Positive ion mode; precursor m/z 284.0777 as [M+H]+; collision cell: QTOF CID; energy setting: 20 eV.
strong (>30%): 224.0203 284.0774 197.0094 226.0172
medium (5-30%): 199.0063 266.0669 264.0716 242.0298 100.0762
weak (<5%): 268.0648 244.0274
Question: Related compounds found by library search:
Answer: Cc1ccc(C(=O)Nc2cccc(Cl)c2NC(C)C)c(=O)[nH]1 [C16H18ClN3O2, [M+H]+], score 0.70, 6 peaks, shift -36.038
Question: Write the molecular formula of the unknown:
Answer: C10H13ClF3N3O
Question: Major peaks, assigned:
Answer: 264.0716 C10H13ClF2N3O+, 242.0298 C7H8ClF3N3O+, 224.0203 C7H6ClF3N3+, 197.0094 C6H5ClF3N2+, 100.0762 C5H10NO+
Question: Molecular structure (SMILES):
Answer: CCCNC(=O)Cn1nc(C(F)(F)F)c(Cl)c1C
